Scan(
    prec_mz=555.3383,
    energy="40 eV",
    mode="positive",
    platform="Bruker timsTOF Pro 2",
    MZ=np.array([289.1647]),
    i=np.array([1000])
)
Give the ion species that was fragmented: [2M+Na]+
Which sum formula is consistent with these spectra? C13H22N4O2
Determine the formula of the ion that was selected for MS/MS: C26H44N8NaO4+
Identify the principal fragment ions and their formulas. 289.1647 C13H22N4NaO2+
